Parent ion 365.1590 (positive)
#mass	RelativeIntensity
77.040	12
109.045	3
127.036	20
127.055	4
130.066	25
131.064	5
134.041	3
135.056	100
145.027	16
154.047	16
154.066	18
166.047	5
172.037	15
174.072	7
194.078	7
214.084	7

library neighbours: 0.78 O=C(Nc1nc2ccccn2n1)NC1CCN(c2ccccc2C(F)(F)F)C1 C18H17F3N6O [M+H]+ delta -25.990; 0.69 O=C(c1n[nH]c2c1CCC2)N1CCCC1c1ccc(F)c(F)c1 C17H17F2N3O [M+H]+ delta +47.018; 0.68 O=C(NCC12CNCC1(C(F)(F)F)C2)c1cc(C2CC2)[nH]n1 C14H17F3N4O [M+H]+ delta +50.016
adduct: [M+H]+
formula: C18H19F3N4O
fragments: 172.037 C8H5F3N+, 145.027 C7H4F3+, 135.056 C7H7N2O+
groups: amide, aniline nitrogen, benzene ring, pyrrolidine, pyrazole, trifluoromethyl
smiles: O=C(NC1CCN(c2ccccc2C(F)(F)F)C1)c1n[nH]c2c1CCC2
instrument: Bruker timsTOF Pro 2
collision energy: 60 eV
ccs: 179.9
